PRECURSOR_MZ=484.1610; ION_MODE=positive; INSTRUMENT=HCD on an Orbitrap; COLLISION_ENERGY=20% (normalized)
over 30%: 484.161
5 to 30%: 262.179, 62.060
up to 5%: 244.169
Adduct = [M]+
Formula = C26H30NO4S2+
Fragments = 262.179 C16H24NO2+; 244.169 C16H22NO+
Class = Organoheterocyclic compounds > Quinuclidines
Smiles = O=C(OC1C[N+]2(CCCOc3ccccc3)CCC1CC2)C(O)(c1cccs1)c1cccs1
Name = Aclidinium
